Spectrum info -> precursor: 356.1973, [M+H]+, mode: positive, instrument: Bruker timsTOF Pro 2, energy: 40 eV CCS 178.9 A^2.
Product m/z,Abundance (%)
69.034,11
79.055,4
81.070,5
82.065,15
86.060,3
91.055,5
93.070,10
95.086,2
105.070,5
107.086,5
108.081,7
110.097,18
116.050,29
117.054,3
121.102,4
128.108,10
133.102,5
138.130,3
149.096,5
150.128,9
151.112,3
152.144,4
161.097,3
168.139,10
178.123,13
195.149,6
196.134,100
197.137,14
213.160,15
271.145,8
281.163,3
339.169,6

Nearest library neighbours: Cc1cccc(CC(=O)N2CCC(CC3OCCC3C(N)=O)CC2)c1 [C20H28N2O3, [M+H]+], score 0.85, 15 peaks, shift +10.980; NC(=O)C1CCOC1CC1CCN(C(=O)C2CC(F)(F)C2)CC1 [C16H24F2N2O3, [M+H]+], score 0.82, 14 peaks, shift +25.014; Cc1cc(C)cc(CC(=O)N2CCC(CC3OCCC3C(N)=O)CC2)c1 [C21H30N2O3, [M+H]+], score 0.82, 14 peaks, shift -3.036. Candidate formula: C20H25N3O3. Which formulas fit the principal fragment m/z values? 196.134 C11H18NO2+; 116.050 C8H6N+; 110.097 C7H12N+. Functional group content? amide; nitrile; benzene ring; piperidine. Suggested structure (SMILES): C1CN(C(=O)Cc2cccc(C#N)c2)CCC1CC1OCCC1C(N)=O.
